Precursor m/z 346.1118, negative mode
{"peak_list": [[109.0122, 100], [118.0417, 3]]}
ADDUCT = [M-H]-
FORMULA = C18H21NO4S
RDBE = 9
SMILES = COc1ccc(C(CCO)NC(=O)c2cc3c(s2)CCOC3)cc1
INSTRUMENT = Bruker timsTOF Pro 2
COLLISION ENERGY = 60 eV
CCS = 201.2
